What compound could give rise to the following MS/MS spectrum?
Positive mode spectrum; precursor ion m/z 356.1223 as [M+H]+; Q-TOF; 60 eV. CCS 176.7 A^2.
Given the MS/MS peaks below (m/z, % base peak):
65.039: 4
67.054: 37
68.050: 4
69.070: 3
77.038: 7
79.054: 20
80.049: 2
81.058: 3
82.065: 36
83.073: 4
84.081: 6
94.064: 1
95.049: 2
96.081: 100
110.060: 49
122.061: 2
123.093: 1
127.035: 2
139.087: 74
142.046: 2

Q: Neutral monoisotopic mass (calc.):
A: 355.1144
Q: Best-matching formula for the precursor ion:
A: C16H17F3N3O3+
Q: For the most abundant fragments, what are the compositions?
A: 110.060 C6H8NO+, 96.081 C6H10N+, 82.065 C5H8N+, 79.054 C6H7+, 67.054 C5H7+
Q: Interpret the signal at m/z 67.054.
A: C5H7+
Q: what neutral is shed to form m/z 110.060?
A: C10H9F3N2O2
Q: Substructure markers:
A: 77.038 = phenyl
Q: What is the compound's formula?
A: C16H16F3N3O3
Q: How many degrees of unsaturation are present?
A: 9
Q: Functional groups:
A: amide, imide, urea, benzene ring, trifluoromethyl
Q: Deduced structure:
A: O=C(CN1C(=O)NC2(CCCC2)C1=O)Nc1ccccc1C(F)(F)F
